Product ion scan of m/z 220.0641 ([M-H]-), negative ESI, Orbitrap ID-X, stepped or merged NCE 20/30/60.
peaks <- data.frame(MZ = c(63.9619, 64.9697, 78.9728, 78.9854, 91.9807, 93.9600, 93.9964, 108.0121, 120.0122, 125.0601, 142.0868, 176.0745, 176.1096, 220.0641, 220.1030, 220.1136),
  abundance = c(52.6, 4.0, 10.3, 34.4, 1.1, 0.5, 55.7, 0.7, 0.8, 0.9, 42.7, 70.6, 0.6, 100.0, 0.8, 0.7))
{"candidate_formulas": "C9H8FN5O (+0.4 ppm), C11H12ClN3 (-2.7 ppm), C8H15NO4S (-3.6 ppm); 5 CHNOPSFCl formulas within 5 ppm", "formula": "C8H15NO4S", "fragments": "176.0745 C7H14NO2S-, 142.0868 C7H12NO2-, 93.9964 CH4NO2S-, 78.9854 CH3O2S-, 78.9728 HNO2S-, 64.9697 HO2S-, 63.9619 O2S-", "smiles": "CS(=O)(=O)N1CCC(CC(=O)O)CC1"}
